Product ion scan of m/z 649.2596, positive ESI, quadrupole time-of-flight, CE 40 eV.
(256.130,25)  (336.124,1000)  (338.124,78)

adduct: [2M+Na]+
formula: C15H23NO4S
groups: amide; sulfone; furan
smiles: CCc1oc(C(=O)NC2CCCCC2S(C)(=O)=O)cc1C
